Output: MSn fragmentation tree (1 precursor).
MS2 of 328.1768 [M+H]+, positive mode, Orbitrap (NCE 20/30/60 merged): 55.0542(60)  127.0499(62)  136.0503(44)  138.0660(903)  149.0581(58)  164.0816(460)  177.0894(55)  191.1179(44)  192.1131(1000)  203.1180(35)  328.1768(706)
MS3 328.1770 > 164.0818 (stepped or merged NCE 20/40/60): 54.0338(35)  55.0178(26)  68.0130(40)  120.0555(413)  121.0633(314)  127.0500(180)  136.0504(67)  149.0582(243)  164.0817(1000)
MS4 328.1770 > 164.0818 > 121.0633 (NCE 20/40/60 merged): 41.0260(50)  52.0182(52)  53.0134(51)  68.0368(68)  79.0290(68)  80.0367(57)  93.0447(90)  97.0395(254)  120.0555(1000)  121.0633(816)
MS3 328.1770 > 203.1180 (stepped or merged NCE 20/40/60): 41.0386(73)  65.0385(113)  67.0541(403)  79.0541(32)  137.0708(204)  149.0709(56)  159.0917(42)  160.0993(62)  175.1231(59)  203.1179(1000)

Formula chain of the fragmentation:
C17H22N5O2+ -(C9H12N2O)-> C8H10N3O+ -(C2H3O)-> C6H7N3+
C17H22N5O2+ -(C5H7N3O)-> C12H15N2O+
1. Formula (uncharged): C17H21N5O2
2. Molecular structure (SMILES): COc1cnc(N2CCC(COc3ccc(C4CC4)nn3)C2)nc1
